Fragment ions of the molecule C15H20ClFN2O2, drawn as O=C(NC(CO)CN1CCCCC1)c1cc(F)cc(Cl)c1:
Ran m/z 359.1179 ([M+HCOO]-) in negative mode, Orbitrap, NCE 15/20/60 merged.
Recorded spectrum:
{"mz": 41.9981, "int": 0.09} CNO-
{"mz": 44.9977, "int": 0.10}
{"mz": 70.0293, "int": 0.03} C3H4NO-
{"mz": 98.0243, "int": 0.04} C4H4NO2-
{"mz": 128.9908, "int": 0.05} C6H3ClF-
{"mz": 198.0124, "int": 0.02} C9H6ClFNO-
{"mz": 313.1126, "int": 1.00} C15H19ClFN2O2-
